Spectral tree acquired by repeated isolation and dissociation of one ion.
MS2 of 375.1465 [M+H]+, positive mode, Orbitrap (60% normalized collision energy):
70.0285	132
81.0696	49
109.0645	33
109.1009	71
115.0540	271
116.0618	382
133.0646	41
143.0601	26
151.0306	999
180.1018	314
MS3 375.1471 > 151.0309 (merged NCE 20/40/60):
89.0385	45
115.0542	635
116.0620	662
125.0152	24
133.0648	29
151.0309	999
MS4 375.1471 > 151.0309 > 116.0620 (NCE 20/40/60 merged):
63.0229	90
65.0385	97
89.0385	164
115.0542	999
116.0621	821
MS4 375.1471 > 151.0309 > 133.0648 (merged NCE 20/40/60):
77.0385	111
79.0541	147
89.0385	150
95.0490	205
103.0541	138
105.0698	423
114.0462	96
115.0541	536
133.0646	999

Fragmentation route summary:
C20H24ClN2O3+ -(C11H16N2O3)-> C9H8Cl+ -(Cl)-> C9H8+
1. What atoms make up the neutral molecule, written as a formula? C20H23ClN2O3
2. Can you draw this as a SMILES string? CC(C(=O)NC1CCc2cc(Cl)ccc21)N1C(=O)C2CCCCC2C1=O
